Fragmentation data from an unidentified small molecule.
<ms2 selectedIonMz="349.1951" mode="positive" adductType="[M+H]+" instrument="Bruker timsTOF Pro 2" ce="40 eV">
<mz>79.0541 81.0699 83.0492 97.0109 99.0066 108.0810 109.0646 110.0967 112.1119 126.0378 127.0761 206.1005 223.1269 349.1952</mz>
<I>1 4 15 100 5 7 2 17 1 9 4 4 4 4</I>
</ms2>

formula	C19H28N2O2S
smiles	O=C(CCC1CCOC1)N(Cc1ccsc1)C1CC12CCNCC2
